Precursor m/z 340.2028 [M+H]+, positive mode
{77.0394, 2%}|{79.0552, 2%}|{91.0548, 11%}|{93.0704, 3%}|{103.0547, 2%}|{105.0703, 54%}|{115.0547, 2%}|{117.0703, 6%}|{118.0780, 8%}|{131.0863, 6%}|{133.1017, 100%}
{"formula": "C20H25N3O2", "smiles": "CC(C)c1ccc(CN2CCN(C(=O)c3cc[nH]c(=O)c3)CC2)cc1", "instrument": "Bruker timsTOF Pro 2", "collision_energy": "40 eV", "ccs": "194.9"}
